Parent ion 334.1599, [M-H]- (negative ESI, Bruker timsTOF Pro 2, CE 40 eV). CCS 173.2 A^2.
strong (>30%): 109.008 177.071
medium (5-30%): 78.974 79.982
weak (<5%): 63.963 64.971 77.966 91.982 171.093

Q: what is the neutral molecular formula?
C17H25N3O2S
Output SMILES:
Cc1cccc2[nH]cc(CCNS(=O)(=O)N(C)C(C)C3CC3)c12
